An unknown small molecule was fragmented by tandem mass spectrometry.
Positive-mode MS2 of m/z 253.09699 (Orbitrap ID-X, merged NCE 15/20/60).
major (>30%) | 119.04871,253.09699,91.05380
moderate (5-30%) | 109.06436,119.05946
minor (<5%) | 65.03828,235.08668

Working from [M+H]+: M = 253.09699 - 1.0073 = 252.0897 Da.
Note: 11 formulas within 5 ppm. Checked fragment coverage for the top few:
C15H12N2O2 -0.7 ppm, 100%
C6H14FN6O2P -1.1 ppm, 100%
C7H14ClFN6O -1.8 ppm, 71%
C10H13ClN6 +2.7 ppm, 87%
Candidate C15H12N2O2 preferred (-0.7 ppm, RDBE 11); candidates such as C6H14FN6O2P achieve the same coverage only with more heteroatom kinds.
MS2 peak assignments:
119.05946 C7H7N2+, loss of C8H6O2
119.04871 C8H7O+, loss of C7H6N2O
91.05380 C7H7+, loss of C8H6N2O2
Explained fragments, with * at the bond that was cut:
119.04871 *C(=O)c1ccc(C)cc1
91.05380 *c1ccc(C)cc1
Identified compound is BAMB-4; C15H12N2O2; Cc1ccc(C(=O)Nc2noc3ccccc23)cc1
